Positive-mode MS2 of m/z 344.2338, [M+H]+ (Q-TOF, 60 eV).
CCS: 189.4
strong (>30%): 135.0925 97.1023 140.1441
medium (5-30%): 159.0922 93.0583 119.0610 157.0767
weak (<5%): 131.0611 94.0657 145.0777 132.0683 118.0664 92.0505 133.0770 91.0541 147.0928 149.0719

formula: C20H29N3O2
smiles: C1CCC(CN(C)CC(=O)N2c3ccccc3NC(=O)CC2C)CC1
